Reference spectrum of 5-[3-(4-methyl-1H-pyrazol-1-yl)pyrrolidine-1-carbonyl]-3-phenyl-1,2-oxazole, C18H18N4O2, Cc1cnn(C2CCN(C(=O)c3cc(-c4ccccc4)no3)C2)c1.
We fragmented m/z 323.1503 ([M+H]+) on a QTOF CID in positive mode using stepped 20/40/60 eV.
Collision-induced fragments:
Big peaks (> 30 %): 77.0389 [C6H5+], 144.0449 [C9H6NO+], 323.1507 [C18H19N4O2+] | Mid-size peaks (5–30 %): 116.0499 [C8H6N+], 152.1187 [C8H14N3+], 241.0976 [C14H13N2O2+] | Small peaks (≤ 5 %): 70.0657 [C4H8N+], 83.0607 [C4H7N2+], 89.0388
CCS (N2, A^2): 181.6
